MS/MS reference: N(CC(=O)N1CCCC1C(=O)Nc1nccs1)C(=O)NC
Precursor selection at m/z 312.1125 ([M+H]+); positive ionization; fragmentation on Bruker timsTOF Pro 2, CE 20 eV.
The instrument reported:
strong (>30%): 101.017 [C3H5N2S+] 198.070 [C8H12N3OS+] 255.092 [C10H15N4O2S+]
medium (5-30%): 153.066 [C7H9N2O2+] 155.082 [C7H11N2O2+] 237.081 [C10H13N4OS+] 281.071 [C11H13N4O3S+] 312.114 [C12H18N5O3S+]
